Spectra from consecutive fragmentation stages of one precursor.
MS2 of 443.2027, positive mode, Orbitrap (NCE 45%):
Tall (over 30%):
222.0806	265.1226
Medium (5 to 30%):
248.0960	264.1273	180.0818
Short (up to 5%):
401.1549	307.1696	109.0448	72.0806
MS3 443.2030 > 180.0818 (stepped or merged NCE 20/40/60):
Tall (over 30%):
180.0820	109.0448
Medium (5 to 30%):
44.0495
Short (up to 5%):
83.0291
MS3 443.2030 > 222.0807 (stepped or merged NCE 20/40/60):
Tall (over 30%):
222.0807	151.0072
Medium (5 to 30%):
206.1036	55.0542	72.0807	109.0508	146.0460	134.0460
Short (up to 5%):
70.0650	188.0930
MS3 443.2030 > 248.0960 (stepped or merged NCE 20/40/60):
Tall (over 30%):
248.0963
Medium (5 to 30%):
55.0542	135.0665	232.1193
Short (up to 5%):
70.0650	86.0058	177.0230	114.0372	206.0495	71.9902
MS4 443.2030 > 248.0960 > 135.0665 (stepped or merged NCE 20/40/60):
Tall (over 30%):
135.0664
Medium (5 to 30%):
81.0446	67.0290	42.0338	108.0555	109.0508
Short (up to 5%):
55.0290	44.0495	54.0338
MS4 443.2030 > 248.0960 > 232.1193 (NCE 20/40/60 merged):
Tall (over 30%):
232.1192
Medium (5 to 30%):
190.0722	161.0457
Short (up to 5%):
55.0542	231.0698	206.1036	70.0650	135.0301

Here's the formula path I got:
C22H28FN6OS+ -(C12H17N5S)-> C10H11FNO+
C22H28FN6OS+ -(C13H16FNO)-> C9H12N5S+
C22H28FN6OS+ -(C11H14FNO)-> C11H14N5S+
Give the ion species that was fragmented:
[M+H]+
Neutral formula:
C22H27FN6OS
Structure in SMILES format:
CC(C)Sc1nc(N2CCCC2)c2cnn(CCNC(=O)Cc3ccc(F)cc3)c2n1
